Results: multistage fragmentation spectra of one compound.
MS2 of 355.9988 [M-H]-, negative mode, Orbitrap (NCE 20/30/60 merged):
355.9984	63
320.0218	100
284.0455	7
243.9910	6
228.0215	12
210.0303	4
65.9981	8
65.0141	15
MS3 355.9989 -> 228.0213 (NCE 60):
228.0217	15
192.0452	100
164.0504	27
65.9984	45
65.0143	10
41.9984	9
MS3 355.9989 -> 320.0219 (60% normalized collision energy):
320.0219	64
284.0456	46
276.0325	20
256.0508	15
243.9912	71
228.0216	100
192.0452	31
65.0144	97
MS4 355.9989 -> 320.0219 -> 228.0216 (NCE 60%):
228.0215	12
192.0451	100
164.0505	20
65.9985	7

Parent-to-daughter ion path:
C17H8Cl2N3O2- -(ClH)-> C17H7ClN3O2-
1. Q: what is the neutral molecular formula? C17H9Cl2N3O2
2. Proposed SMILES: N#CC(=C(O)c1ccc(Cl)cc1Cl)c1nc2ccccc2c(=O)[nH]1
3. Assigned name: Ciliobrevin A
